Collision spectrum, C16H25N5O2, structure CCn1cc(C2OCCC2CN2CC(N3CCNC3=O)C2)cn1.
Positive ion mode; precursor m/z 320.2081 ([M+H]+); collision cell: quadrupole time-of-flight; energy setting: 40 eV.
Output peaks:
165.102 3 C9H13N2O+
154.098 100 C7H12N3O+
137.072 6 C7H9N2O+
127.087 9 C6H11N2O+
125.072 19 C6H9N2O+
113.071 7 C5H9N2O+
111.092 4 C6H11N2+
111.056 3 C5H7N2O+
109.076 4 C6H9N2+
99.056 12 C4H7N2O+
82.066 3 C5H8N+
68.051 4 C4H6N+
Collision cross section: 177.1
